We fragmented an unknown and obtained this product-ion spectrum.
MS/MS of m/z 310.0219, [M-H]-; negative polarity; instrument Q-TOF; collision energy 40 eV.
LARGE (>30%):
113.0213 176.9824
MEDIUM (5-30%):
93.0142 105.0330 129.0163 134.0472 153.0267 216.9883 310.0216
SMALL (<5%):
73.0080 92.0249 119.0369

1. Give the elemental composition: C11H7F2N5O2S
2. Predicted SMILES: O=S(=O)(Nc1nc2ncccn2n1)c1cc(F)cc(F)c1
3. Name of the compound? 3,5-difluoro-N-{[1,2,4]triazolo[1,5-a]pyrimidin-2-yl}benzene-1-sulfonamide
